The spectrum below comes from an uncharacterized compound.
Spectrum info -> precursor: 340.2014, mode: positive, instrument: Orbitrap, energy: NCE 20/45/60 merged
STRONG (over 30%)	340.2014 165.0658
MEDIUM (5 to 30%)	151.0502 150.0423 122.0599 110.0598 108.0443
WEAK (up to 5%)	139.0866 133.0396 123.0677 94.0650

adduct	[M+H]+
neutral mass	339.1947
precursor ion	C20H26N3O2+
fragments	165.0658 C8H9N2O2+, 151.0502 C7H7N2O2+, 150.0423 C7H6N2O2+, 123.0677 C7H9NO+, 122.0599 C7H8NO+, 110.0598 C6H8NO+, 108.0443 C6H6NO+
formula	C20H25N3O2
rdbe	10
groups	methoxy; urea; benzene ring; pyridine
smiles	O(C)c1ccc(CNC(=O)NC2CCC(c3ccccc3)CC2)cn1
